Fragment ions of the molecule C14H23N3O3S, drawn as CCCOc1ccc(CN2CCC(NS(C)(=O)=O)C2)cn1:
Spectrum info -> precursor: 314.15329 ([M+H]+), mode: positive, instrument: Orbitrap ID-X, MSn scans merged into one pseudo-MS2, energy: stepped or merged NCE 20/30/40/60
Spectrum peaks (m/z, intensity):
mass = 51.02293; int = 79; label = C4H3+ / mass = 53.03856; int = 554; label = C4H5+ / mass = 79.01774; int = 26; label = C5H3O+ / mass = 80.04934; int = 356; label = C5H6N+ / mass = 108.04418; int = 999; label = C6H6NO+
mass = 150.09116; int = 589; label = C9H12NO+ / mass = 314.15253; int = 59; label = C14H24N3O3S+
